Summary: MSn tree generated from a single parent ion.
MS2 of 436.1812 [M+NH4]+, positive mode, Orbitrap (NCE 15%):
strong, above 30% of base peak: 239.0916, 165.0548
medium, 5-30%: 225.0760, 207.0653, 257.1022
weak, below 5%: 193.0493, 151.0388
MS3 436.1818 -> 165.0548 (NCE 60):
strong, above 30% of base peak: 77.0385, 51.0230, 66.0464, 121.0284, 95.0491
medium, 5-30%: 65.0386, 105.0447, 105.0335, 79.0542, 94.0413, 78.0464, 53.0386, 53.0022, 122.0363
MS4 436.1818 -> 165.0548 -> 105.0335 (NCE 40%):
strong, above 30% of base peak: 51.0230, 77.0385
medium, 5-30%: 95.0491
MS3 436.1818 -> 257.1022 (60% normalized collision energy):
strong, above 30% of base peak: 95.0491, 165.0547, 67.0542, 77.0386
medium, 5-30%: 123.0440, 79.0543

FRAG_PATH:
C18H30NO11+ -(C9H21NO8)-> C9H9O3+ -(C2H4O2)-> C7H5O+
C18H30NO11+ -(C6H13NO5)-> C12H17O6+
{"formula": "C18H26O11", "name": "oleoside dimethyl ester", "smiles": "O(C)C(=O)C1=COC(OC2OC(CO)C(O)C(O)C2O)C(=CC)C1CC(=O)OC"}
